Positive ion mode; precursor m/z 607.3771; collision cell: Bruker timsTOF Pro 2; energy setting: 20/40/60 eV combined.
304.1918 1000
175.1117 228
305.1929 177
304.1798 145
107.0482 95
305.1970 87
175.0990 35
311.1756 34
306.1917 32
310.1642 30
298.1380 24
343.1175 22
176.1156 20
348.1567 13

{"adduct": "[2M+H]+", "formula": "C18H25NO3", "precursor_ion": "C36H51N2O6+", "fragments": "304.1918 C18H26NO3+; 175.1117 C12H15O+; 175.0990 C11H13NO+; 107.0482 C7H7O+", "smiles": "O=C(O)C1CCCCN1Cc1cccc(OC2CCCC2)c1"}
